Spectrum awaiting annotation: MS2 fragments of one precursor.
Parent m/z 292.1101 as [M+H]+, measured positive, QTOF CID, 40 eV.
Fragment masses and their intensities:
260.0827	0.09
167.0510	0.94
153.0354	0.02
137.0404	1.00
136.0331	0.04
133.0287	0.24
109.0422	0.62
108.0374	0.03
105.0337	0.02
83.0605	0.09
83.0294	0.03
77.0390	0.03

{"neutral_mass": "291.1019", "precursor_ion": "C14H15FN3O3+", "fragments": "167.0510 C9H8FO2+, 137.0404 C8H6FO+, 133.0287 C8H5O2+", "diagnostic_ions": "105.0337 = benzoyl, 77.0390 = phenyl", "formula": "C14H14FN3O3", "rdbe": "9", "groups": "ester; amide; methoxy; benzene ring; pyrazole; aryl fluoride", "smiles": "COC(=O)c1ccc(F)c(CNC(=O)c2ccnn2C)c1"}
